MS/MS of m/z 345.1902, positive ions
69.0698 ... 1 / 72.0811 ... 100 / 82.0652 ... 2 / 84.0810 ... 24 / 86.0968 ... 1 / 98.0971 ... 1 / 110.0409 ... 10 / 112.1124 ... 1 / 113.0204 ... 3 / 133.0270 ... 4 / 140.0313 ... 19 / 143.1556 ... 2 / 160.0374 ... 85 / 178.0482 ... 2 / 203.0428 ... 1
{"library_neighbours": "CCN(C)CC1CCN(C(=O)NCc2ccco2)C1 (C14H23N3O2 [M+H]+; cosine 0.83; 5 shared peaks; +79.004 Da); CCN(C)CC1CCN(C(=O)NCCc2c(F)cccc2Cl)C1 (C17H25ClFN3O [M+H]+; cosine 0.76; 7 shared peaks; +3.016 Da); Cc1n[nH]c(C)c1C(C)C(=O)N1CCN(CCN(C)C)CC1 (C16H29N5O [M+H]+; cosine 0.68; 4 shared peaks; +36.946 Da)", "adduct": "[M+H]+", "formula": "C16H23F3N4O", "rdbe": "6", "smiles": "CCN(C)CC1CCN(C(=O)NCc2cccc(C(F)(F)F)n2)C1", "name": "3-{[ethyl(methyl)amino]methyl}-N-{[6-(trifluoromethyl)pyridin-2-yl]methyl}pyrrolidine-1-carboxamide", "instrument": "Bruker timsTOF Pro 2", "collision_energy": "60 eV", "ccs": "167.0"}
